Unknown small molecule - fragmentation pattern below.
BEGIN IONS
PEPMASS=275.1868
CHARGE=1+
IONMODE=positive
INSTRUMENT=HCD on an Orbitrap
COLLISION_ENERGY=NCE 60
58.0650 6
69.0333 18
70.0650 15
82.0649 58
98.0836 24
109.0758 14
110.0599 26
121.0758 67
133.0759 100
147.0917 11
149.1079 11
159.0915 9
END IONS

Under [M+H]+, neutral M equals 275.1868 - 1.0073 = 274.1795 Da.
Within 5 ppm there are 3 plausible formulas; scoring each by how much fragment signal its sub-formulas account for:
C15H22N4O +0.6 ppm, 100%
C15H30S2 +2.3 ppm, 0%
C12H23FN4O2 -3.6 ppm, 48%
We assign C15H22N4O, which fits the MS/MS peaks best (+0.6 ppm; RDBE = 7).
Annotated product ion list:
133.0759 C8H9N2+, loss of C7H14N2O
121.0758 C7H9N2+, loss of C8H14N2O
109.0758 C6H9N2+, loss of C9H14N2O
98.0836 C5H10N2+, loss of C10H13N2O
82.0649 C5H8N+, loss of C10H15N3O
70.0650 C4H8N+, loss of C11H15N3O
69.0333 C4H5O+, loss of C11H18N4
Fragment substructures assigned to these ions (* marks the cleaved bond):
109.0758 *NCc1cccnc1*
98.0836 *N1CCN(C)CC1
82.0649 *CCN(C)CC*
69.0333 *C(=O)C1CC1
Assigned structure c1(CNC(=O)C2CC2)cccnc1N1CCN(C)CC1; molecular formula C15H22N4O.
